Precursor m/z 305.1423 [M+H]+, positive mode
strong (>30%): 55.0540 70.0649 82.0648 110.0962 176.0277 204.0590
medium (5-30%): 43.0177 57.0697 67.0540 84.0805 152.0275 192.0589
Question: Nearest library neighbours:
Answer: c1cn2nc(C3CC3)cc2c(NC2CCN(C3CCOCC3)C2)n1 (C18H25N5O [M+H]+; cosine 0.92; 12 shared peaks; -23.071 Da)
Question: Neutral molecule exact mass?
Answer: 304.1358
Question: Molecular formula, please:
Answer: C15H20N4OS
Question: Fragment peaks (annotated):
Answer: 204.0590 C10H10N3S+; 176.0277 C8H6N3S+; 82.0648 C5H8N+; 70.0649 C4H8N+; 55.0540 C4H7+
Question: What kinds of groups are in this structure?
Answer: tertiary amine, pyrrolidine, thiophene, pyrimidine
Question: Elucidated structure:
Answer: c1nc(NC2CCN(C3CCOCC3)C2)c2sccc2n1
Question: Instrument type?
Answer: Orbitrap ID-X
Question: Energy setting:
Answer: 60% (normalized)
